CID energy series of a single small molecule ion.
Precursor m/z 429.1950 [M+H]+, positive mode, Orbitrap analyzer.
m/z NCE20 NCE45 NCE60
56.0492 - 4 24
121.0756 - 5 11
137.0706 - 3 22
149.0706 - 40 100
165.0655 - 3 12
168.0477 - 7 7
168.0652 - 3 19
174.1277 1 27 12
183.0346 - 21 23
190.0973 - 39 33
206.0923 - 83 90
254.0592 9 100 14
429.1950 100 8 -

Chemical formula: C22H28N4O3S. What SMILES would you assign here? Cc1nnc(-c2c(S(=O)(=O)N3CCC(Cc4ccccc4)CC3)c(C)n(C)c2C)o1.
